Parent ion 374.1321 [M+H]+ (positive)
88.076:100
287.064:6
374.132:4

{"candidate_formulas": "C13H23Cl2F2N5O (+0.1 ppm), C16H18F3N3O4 (-0.3 ppm), C16H22Cl2FN5 (+3.2 ppm), C23H20NO2P (+4.4 ppm), C20H24NO2PS (-4.6 ppm); 55 CHNOPSFCl formulas within 5 ppm", "formula": "C16H18F3N3O4", "precursor_ion": "C16H19F3N3O4+", "smiles": "O=C(NC1CCN(c2cccc(OC(F)(F)F)c2)C1=O)N1CCCCO1", "instrument": "Orbitrap ID-X", "collision_energy": "NCE 20%"}
